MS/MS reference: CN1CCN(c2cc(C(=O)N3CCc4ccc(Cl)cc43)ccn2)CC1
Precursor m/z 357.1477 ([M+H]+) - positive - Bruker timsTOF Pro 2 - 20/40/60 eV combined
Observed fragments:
{119.062/0.03;120.069/0.55 C7H8N2+;135.056/0.03 C7H7N2O+;146.085/0.08 C9H10N2+;149.072/0.03 C8H9N2O+;300.091/1.00 C16H15ClN3O+;326.107/0.05 C18H17ClN3O+;357.148/0.78 C19H22ClN4O+}
Collision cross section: 186.7
